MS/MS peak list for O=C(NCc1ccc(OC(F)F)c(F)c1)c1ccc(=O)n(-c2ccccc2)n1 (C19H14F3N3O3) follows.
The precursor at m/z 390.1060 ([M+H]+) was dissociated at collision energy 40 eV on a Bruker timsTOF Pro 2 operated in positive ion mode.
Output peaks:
peaks = {246.0682: 3, 175.0371: 25, 173.0714: 8, 145.0766: 2, 128.0501: 2, 125.0402: 100, 115.0548: 3, 77.0392: 5}
Ion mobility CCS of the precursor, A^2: 194.4
